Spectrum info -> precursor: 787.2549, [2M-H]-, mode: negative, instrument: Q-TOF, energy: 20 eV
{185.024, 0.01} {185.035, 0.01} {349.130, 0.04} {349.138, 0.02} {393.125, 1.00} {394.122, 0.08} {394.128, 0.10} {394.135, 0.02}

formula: C17H22N4O5S
smiles: CCOc1ccc(S(=O)(=O)N2CCCC(c3nncn3C)C2)cc1C(=O)O
